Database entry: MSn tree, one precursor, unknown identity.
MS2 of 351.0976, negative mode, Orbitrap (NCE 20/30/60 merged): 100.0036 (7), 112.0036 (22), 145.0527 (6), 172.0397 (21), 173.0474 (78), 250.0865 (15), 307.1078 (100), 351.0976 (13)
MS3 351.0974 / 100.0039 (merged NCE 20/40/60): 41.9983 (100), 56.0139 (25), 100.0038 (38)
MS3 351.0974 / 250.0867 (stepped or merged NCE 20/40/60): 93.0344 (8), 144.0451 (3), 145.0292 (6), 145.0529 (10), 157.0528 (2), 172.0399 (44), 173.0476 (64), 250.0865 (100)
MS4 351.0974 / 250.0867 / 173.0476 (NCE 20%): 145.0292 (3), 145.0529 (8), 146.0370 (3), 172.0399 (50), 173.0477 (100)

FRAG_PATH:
C19H15N2O5-, minus C16H13NO2 gives C3H2NO3-
C19H15N2O5-, minus C3H3NO3 gives C16H12NO2-, minus C6H5 gives C10H7NO2-
Adduct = [M-H]-
Formula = C19H16N2O5
Class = Amino acids, peptides, and analogues
Smiles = Cc1nc(C(=O)NCC(=O)O)c(O)c2ccc(Oc3ccccc3)cc12
Name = Roxadustat
